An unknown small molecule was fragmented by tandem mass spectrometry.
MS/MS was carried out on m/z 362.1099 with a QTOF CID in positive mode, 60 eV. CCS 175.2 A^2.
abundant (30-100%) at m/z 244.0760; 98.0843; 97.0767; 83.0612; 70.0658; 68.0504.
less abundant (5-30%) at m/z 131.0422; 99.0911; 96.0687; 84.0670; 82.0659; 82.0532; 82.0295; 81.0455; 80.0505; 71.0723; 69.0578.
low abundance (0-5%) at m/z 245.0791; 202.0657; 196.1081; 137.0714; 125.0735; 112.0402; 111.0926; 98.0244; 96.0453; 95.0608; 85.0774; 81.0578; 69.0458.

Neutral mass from [M+H]+: 362.1099 - 1.0073 = 361.1026 Da.
formula_candidates=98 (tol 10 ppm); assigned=C13H17F2N5O3S; error=+1.7 ppm; rdbe=7
The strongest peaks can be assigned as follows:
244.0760 C9H14N3O3S+, loss of C4H4F2N2
131.0422 C5H5F2N2+, loss of C8H13N3O3S
98.0843 C5H10N2+, loss of C8H8F2N3O3S
97.0767 C5H9N2+, loss of C8H9F2N3O3S
83.0612 C4H7N2+, loss of C9H11F2N3O3S
82.0659 C5H8N+, loss of C8H10F2N4O3S
70.0658 C4H8N+, loss of C9H10F2N4O3S
69.0578 C4H7N+, loss of C9H11F2N4O3S
68.0504 C4H6N+, loss of C9H12F2N4O3S
Fragmentation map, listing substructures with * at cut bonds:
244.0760 *CN1CCN(S(=O)(=O)Cc2ccon2)CC1
131.0422 *Cc1nccn1C(F)F
98.0843 *CN1CCN(*)CC1
97.0767 *CN1CCN(*)CC1
Annotation: O=S(=O)(Cc1ccon1)N1CCN(Cc2nccn2C(F)F)CC1, C13H17F2N5O3S
